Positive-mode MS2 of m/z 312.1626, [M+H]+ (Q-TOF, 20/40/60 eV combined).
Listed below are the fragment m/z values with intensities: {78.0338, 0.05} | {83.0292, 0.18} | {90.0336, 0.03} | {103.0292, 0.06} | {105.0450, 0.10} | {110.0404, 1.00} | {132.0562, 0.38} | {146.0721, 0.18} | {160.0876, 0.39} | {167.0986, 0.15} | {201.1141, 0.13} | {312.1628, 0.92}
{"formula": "C17H18FN5", "groups": "tertiary amine; nitrile; pyridine; aryl fluoride", "smiles": "c1(N2CCCN(Cc3ccc(F)nc3)CC2)ncccc1C#N"}
